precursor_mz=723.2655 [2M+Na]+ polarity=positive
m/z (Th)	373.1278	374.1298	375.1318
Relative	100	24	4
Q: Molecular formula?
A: C19H18N4O3
Q: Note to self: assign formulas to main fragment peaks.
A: 373.1278 C19H18N4NaO3+
Q: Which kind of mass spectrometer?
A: Bruker timsTOF Pro 2
Q: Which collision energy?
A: 20/40/60 eV combined
Q: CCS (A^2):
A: 256.4
